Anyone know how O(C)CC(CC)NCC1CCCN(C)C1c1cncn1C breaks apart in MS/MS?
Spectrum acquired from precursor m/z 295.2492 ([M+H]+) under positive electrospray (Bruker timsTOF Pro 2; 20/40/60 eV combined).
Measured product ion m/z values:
- moz = 180.150 | height = 100
- moz = 98.097 | height = 24
- moz = 149.108 | height = 18
- moz = 116.107 | height = 13
- moz = 95.061 | height = 9
- moz = 110.097 | height = 7
- moz = 135.092 | height = 5
- moz = 83.060 | height = 5
- moz = 109.076 | height = 5
- moz = 295.248 | height = 4
- moz = 121.076 | height = 4
- moz = 108.081 | height = 4
Collision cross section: 169.6
